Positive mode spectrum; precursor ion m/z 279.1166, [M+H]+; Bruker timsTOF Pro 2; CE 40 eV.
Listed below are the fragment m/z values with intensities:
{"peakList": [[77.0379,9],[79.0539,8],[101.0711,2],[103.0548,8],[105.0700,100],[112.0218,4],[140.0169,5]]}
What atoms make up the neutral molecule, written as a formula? C14H18N2O2S. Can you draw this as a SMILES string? Cc1cccc(CSCC(=O)N2CCNC(=O)C2)c1.
